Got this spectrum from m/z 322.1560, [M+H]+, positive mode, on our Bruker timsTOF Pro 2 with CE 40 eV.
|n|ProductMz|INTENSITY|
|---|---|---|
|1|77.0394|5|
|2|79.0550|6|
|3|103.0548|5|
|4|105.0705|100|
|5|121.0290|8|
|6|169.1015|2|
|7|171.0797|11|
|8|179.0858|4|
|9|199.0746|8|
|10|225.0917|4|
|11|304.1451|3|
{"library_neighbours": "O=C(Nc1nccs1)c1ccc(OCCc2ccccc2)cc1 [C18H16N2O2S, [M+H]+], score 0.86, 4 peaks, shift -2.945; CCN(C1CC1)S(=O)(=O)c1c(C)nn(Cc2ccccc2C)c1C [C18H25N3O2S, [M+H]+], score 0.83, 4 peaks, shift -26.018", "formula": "C19H19N3O2", "fragments": "121.0290 C7H5O2+, 105.0705 C8H9+, 103.0548 C8H7+, 79.0550 C6H7+, 77.0394 C6H5+", "smiles": "Cc1cccc(COc2cccc(C(=O)Nc3cc(C)n[nH]3)c2)c1", "name": "N-(3-methyl-1H-pyrazol-5-yl)-3-[(3-methylphenyl)methoxy]benzamide"}
